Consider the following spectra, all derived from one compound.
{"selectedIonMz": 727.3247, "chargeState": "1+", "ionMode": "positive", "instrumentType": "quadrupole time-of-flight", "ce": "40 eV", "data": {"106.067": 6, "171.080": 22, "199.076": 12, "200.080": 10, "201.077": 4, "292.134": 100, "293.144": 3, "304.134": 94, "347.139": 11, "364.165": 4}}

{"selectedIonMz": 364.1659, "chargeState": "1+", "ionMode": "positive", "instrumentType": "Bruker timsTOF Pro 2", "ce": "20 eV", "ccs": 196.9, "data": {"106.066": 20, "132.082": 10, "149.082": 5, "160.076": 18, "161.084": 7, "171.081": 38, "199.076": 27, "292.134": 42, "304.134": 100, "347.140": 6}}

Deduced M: 363.1587 from 727.3247 as [2M+H]+, 363.1586 from 364.1659 as [M+H]+.
Which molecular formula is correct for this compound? C21H21N3O3
Which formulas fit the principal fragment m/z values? from the [2M+H]+ precursor, 347.139 C21H19N2O3+; 304.134 C20H18NO2+; 292.134 C19H18NO2+; 199.076 C13H11O2+; 171.080 C12H11O+
Report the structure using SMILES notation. CC(Oc1cccc2ccccc12)C(=O)Nc1ccc(CNC(N)=O)cc1
